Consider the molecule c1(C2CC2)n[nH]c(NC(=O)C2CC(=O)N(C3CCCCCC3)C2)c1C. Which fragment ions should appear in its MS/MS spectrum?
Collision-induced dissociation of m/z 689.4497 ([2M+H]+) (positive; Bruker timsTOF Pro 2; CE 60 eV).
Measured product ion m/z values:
High, 30-100% at m/z 126.129 [C8H16N+], 220.109 [C11H14N3O2+], 249.135 [C12H17N4O2+].
Mid, 5-30% at m/z 138.103 [C7H12N3+], 192.113 [C10H14N3O+], 345.228 [C19H29N4O2+].
Low, 0-5% at m/z 231.123 [C12H15N4O+], 232.107 [C12H14N3O2+].
Ion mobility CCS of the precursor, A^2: 265.5
